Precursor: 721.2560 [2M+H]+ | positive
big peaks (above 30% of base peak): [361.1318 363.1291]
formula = C19H21ClN2O3
fragments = 361.1318 C19H22ClN2O3+
instrument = Bruker timsTOF Pro 2
collision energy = 20 eV
ccs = 267.2
